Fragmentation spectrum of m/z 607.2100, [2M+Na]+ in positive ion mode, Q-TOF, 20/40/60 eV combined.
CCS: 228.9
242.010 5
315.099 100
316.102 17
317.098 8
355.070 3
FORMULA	C11H20N2O5S
FRAGMENTS	242.010 C7H9NNaO5S+
RDBE	3
GROUPS	carboxylic acid; amide; sulfonamide; pyrrolidine
SMILES	CCN(CC)S(=O)(=O)CC(=O)N1CCCC1C(=O)O
